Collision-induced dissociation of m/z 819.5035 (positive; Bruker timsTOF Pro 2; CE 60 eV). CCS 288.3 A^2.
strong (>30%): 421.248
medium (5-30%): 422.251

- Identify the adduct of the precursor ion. [2M+Na]+
- Neutral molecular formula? C24H34N2O3
